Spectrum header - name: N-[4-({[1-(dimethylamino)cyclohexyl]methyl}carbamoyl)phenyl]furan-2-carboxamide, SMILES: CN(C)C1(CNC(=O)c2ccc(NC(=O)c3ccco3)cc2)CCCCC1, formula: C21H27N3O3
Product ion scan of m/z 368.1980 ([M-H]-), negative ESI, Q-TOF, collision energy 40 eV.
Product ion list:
mz <- c(300.171, 118.030, 185.048, 368.198, 241.063, 255.110, 92.050, 67.020)
intensity <- c(100, 98, 43, 40, 22, 4, 3, 2)
CCS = 206.6
